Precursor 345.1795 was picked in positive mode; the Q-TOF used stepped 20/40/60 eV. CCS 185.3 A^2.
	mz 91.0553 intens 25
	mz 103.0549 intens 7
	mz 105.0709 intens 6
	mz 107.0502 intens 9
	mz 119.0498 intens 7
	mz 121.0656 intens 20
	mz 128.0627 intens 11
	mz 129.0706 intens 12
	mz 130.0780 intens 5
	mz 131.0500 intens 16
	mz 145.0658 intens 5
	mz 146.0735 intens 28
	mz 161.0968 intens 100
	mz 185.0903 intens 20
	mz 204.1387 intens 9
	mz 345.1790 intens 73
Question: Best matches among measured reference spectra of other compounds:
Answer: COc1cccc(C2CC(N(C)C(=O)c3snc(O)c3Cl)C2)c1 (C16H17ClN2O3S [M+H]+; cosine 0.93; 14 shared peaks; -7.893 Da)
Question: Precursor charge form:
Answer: [M+H]+
Question: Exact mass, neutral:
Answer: 344.1712
Question: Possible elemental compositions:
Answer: C13H25N6O3P (-1.0 ppm), C14H25ClN6O2 (-1.5 ppm), C17H23F3N2O2 (+3.1 ppm), C22H26ClF (+4.4 ppm); 49 CHNOPSFCl formulas within 10 ppm
Question: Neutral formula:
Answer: C17H23F3N2O2
Question: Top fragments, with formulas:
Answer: 204.1387 C13H18NO+; 185.0903 C6H12F3N2O+; 130.0780 C10H10+
Question: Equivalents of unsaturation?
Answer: 6
Question: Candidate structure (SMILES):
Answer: COc1cccc(C2CC(N(C)CC(=O)N(C)CC(F)(F)F)C2)c1
